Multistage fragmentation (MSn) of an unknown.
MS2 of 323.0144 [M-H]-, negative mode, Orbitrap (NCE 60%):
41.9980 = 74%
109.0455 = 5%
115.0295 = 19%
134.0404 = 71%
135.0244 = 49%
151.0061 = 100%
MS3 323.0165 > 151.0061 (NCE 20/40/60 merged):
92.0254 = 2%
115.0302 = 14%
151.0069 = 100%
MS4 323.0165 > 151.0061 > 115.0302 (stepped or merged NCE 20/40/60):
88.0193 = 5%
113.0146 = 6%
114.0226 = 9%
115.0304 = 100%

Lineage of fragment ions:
C15H10Cl2FN2O- -(C8H6ClFO)-> C7H4ClN2- -(ClH)-> C7H3N2-
formula	C15H11Cl2FN2O
name	N'-(2,4-dichlorobenzylidene)-2-(4-fluorophenyl)acetohydrazide
smiles	c1(Cl)ccc(C=NNC(=O)Cc2ccc(F)cc2)c(Cl)c1
